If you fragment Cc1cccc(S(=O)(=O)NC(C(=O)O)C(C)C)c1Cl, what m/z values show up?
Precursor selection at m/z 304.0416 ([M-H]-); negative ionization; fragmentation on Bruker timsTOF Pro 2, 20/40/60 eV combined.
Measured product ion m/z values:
strong (>30%): 188.978 [C7H6ClO2S-] 203.990 [C7H7ClNO2S-] 304.042 [C12H15ClNO4S-]
medium (5-30%): 77.966 [NO2S-] 98.932 104.051 140.028 240.070 [C11H14NO3S-]
weak (<5%): 125.016 [C7H6Cl-]
